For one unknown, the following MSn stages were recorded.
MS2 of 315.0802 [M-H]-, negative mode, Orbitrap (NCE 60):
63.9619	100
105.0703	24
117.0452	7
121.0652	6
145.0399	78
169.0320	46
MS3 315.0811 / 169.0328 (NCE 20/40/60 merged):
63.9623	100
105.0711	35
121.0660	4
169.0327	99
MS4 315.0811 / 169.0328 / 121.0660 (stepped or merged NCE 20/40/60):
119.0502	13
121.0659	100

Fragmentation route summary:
C16H15N2O3S-, minus C8H6N2O gives C8H9O2S-, minus OS gives C8H9O-
{"formula": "C16H16N2O3S", "smiles": "Cc1ccc(S(=O)(=O)N2CC(=O)Nc3ccccc32)cc1C"}
